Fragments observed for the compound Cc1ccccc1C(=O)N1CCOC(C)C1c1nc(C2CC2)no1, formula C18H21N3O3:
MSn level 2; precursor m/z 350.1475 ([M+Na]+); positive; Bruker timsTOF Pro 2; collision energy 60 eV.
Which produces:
dominant (over 30%): 91.055, 94.066, 119.059, 121.077, 122.060, 133.077, 147.092 | minor (up to 5%): 34.988
